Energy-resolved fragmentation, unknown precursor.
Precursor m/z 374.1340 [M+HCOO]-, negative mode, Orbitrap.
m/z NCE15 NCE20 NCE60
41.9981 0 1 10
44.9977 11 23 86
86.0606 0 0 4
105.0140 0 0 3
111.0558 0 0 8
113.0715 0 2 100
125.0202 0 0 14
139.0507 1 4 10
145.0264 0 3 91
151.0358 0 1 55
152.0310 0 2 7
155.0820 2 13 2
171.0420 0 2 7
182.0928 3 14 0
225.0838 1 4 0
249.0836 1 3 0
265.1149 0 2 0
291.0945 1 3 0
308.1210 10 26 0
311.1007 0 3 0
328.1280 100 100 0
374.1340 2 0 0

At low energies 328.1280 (C15H17F3N3O2-) dominates the spectrum; 113.0715 (C5H9N2O-) does so at high energies.
Fragments	328.1280 C15H17F3N3O2-, 308.1210 C15H16F2N3O2-, 182.0928 C8H12N3O2-, 155.0820 C7H11N2O2-, 151.0358 C9H5F2-, 145.0264 C7H4F3-, 139.0507 C6H7N2O2-, 125.0202 C7H3F2-
Formula	C15H18F3N3O2
Smiles	NC(CC(=O)NCC(=O)NC1CC1)Cc1cc(F)c(F)cc1F
